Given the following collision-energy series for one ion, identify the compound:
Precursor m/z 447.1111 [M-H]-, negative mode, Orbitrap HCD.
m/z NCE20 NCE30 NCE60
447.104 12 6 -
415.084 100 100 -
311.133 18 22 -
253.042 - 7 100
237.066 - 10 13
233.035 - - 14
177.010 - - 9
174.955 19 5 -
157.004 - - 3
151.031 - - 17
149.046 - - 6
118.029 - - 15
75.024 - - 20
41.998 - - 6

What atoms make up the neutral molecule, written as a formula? C23H17FN4O5
Structural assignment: COC(=O)Nc1cc(NC(=O)c2ccc3c(=O)n(-c4ccccc4)c(=O)[nH]c3c2)ccc1F
